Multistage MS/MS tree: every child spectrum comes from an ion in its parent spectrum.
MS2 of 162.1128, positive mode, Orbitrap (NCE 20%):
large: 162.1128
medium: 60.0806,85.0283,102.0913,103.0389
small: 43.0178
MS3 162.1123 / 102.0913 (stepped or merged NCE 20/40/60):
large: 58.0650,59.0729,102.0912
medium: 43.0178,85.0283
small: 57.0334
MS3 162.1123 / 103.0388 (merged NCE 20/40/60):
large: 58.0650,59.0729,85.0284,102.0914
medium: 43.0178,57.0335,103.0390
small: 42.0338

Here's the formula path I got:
C7H16NO3+, minus C2H4O2 gives C5H12NO+
C7H16NO3+, minus C3H9N gives C4H7O3+
adduct	[M]+
formula	C7H16NO3+
smiles	C[N+](C)(C)CC(O)CC(=O)O
name	L-carnitine
reported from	Homo sapiens, Caenorhabditis elegans
